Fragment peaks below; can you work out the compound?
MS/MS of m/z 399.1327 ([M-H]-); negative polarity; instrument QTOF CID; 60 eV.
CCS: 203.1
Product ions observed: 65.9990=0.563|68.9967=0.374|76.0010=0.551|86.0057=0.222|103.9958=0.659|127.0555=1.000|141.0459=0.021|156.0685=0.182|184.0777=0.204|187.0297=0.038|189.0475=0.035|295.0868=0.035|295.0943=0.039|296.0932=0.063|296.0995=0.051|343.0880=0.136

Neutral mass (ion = [M-H]-): 399.1327 + 1.0073 = 400.1400 Da.
The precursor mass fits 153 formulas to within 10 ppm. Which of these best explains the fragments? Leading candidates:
C13H21F4N6O2P 0.0 ppm, 94%
C22H19F3N2O2 +0.3 ppm, 95%
C12H17F5N8O2 +1.3 ppm, 93%
C16H21FN4O7 +1.4 ppm, 83%
C17H17FN8O3 -2.0 ppm, 84%
Fragment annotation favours C22H19F3N2O2, with a +0.3 ppm error and RDBE of 13.
Main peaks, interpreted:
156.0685 C10H8N2-, loss of C12H10F3O2
127.0555 C10H7-, loss of C12H11F3N2O2
103.9958 C3F2NO-, loss of C19H18FNO
76.0010 C2F2N-, loss of C20H18FNO2
68.9967 CF3-, loss of C21H18N2O2
Match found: C22H19F3N2O2 / CN(Cc1ccc(C(=O)NCC(F)(F)F)cc1)C(=O)c1ccc2ccccc2c1
